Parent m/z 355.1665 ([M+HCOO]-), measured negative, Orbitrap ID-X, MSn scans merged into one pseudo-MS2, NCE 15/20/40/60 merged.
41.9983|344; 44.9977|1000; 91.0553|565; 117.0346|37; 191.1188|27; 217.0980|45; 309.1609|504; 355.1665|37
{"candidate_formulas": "C19H22N2O2 (+0.5 ppm), C12H22N8S (-1.7 ppm), C14H25F3N2S (-2.4 ppm), C16H26ClF3 (+2.5 ppm), C16H23FN2O3 (-3.1 ppm); 13 CHNOPSFCl formulas within 5 ppm", "formula": "C19H22N2O2", "class": "Benzene and substituted derivatives", "smiles": "O=C(Cc1ccccc1)NCCCNC(=O)Cc1ccccc1"}
